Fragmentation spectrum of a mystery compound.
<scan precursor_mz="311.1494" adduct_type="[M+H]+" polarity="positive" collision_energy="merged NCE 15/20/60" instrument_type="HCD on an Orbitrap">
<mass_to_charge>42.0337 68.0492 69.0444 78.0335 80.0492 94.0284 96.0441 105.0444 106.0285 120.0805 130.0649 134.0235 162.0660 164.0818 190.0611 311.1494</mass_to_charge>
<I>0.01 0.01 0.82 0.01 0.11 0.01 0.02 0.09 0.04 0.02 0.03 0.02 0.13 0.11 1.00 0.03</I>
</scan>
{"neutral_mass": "310.1430", "precursor_ion": "C17H19N4O2+", "fragments": "190.0611 C9H8N3O2+; 162.0660 C8H8N3O+; 69.0444 C3H5N2+", "formula": "C17H18N4O2", "rdbe": "11", "groups": "amide, benzene ring", "smiles": "c1ccc(C(=O)Nc2ccccc2CC)n1Cc1noc(C)n1"}
